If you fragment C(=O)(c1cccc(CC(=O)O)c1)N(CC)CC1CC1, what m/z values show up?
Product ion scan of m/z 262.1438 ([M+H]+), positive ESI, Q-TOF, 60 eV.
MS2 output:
**intense, above 30% of base peak** 89.0394 [C7H5+],79.0551 [C6H7+],77.0397 [C6H5+]
**moderate, 5-30%** 135.0449 [C8H7O2+],116.0504 [C8H6N+],107.0500 [C7H7O+],91.0552 [C7H7+]
**faint, below 5%** 163.0398 [C9H7O3+],119.0503 [C8H7O+],117.0586 [C8H7N+]
